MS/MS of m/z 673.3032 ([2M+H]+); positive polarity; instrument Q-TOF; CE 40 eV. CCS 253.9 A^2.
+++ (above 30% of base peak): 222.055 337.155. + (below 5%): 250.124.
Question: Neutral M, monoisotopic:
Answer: 336.1474
Question: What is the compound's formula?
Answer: C20H20N2O3
Question: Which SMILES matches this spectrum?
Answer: c1(-c2ccccc2)onc2ccc(C(=O)N3CCOC(C)(C)C3)cc12
